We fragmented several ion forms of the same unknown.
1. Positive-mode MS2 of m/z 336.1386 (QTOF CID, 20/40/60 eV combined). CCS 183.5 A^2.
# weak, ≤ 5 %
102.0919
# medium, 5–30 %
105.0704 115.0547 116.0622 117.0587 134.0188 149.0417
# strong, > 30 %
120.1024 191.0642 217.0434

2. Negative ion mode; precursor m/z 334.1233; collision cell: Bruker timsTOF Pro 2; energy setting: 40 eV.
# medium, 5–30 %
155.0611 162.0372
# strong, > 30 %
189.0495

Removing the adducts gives 335.1313 from 336.1386 as [M+H]+; 335.1306 from 334.1233 as [M-H]-.
Question: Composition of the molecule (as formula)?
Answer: C16H21N3O3S
Question: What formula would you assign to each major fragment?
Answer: from the [M+H]+ precursor, 217.0434 C11H9N2OS+, 191.0642 C10H11N2S+, 120.1024 C5H14NO2+, 102.0919 C5H12NO+
Question: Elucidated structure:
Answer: COCCC(CO)NC(=O)Nc1ncc(-c2ccccc2C)s1
